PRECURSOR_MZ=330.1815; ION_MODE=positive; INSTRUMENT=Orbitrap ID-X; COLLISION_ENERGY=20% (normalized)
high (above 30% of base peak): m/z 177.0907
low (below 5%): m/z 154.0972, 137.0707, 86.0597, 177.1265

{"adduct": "[M+H]+", "formula": "C18H23N3O3", "smiles": "c1c2c(cc(OC)c1OC)C(NC(=O)CCCn1cccn1)CC2"}
